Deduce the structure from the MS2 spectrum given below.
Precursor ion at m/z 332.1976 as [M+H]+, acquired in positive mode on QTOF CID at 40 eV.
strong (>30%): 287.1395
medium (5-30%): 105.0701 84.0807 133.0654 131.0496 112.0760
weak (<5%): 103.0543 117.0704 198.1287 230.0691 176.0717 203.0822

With [M+H]+ as the ion type, we get M = 332.1976 - 1.0073 = 331.1903.
10 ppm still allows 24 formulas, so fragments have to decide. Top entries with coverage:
C11H25N9OS +0.1 ppm, 93%
C18H25N3O3 +2.2 ppm, 100%
C13H26ClN7O +4.8 ppm, 83%
C12H26N7O2P +5.3 ppm, 89%
C11H22FN9O2 +6.9 ppm, 89%
In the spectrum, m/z 198.1287 is attributed to C14H16N+ from C18H25N3O3, which C11H25N9OS cannot reproduce.
Top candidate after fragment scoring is C18H25N3O3 at +2.2 ppm with RDBE 8.
Main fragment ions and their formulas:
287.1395 C16H19N2O3+, loss of dimethylamine or ethylamine (C2H7N)
133.0654 C9H9O+, loss of C9H17N3O2
131.0496 C9H7O+, loss of C9H19N3O2
112.0760 C6H10NO+, loss of C12H16N2O2
105.0701 C8H9+, loss of C10H17N3O3
103.0543 C8H7+, loss of C10H19N3O3
84.0807 C5H10N+, loss of C13H16N2O3
Substructures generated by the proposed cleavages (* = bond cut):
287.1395 *C(=O)c1cccc(CCN2C(=O)NC(C(C)(C)C)C2=O)c1
133.0654 *CCc1cccc(C(*)=O)c1
131.0496 *CCc1cccc(C(*)=O)c1
105.0701 *CCc1cccc(*)c1
ID: CN(C)C(=O)c1cccc(CCN2C(=O)NC(C(C)(C)C)C2=O)c1  FORMULA: C18H25N3O3
